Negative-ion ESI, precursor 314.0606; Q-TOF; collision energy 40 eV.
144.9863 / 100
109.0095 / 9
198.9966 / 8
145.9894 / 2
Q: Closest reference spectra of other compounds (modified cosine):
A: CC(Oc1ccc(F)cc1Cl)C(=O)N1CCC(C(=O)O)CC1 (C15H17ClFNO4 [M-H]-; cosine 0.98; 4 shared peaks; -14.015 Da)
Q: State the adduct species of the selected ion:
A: [M-H]-
Q: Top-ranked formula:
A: C14H15ClFNO4
Q: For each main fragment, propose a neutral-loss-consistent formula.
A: 198.9966 C9H5ClFO2-, 144.9863 C6H3ClFO-, 109.0095 C6H2FO-
Q: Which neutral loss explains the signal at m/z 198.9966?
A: C5H9NO2
Q: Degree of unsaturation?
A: 7
Q: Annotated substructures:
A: carboxylic acid, amide, benzene ring, pyrrolidine, aryl fluoride, aryl chloride
Q: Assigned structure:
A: CC(Oc1ccc(F)cc1Cl)C(=O)N1CCCC1C(=O)O
